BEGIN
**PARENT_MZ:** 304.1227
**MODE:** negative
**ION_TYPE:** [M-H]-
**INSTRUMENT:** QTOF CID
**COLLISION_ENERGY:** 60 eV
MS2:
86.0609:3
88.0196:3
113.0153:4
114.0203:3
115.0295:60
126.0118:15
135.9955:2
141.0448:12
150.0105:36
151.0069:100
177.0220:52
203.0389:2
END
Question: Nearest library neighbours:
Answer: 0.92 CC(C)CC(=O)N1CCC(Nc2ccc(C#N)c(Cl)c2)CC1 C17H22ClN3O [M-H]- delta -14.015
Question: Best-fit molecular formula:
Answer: C16H20ClN3O
Question: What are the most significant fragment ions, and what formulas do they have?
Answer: 177.0220 C9H6ClN2-; 151.0069 C7H4ClN2-; 150.0105 C8H5ClN-; 126.0118 C6H5ClN-; 115.0295 C7H3N2-
Question: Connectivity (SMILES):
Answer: CCCC(=O)N1CCC(Nc2cccc(Cl)c2C#N)CC1
